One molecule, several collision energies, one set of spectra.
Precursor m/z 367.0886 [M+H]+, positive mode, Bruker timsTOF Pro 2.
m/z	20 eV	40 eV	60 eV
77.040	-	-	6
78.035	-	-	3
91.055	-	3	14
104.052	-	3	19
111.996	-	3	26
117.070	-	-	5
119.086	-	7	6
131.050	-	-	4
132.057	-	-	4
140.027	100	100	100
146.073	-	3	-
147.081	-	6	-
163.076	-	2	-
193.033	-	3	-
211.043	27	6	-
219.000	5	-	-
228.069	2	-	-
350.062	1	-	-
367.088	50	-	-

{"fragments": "211.043 C10H11O3S+; 140.027 C7H7ClN+; 111.996 C5H3ClN+; 91.055 C7H7+", "formula": "C17H19ClN2O3S", "smiles": "CC(NS(=O)(=O)c1cccc2c1OC(C)(C)C2)c1ccc(Cl)cn1"}
